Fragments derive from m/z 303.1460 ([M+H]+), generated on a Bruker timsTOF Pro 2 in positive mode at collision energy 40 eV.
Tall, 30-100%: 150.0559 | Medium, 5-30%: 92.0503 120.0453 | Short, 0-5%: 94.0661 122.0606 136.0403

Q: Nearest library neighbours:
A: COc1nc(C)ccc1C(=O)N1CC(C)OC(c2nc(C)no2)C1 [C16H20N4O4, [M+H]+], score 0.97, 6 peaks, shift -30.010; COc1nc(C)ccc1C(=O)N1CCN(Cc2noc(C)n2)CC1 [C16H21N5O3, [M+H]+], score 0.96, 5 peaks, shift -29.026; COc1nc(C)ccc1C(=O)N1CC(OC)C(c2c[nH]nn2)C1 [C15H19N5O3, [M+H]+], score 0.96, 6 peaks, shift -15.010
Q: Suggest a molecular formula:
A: C15H18N4O3
Q: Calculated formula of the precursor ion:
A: C15H19N4O3+
Q: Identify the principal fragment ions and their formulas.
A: 150.0559 C8H8NO2+, 120.0453 C7H6NO+, 94.0661 C6H8N+, 92.0503 C6H6N+
Q: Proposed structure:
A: COc1nc(C)ccc1C(=O)NC1CC(O)C1n1cccn1
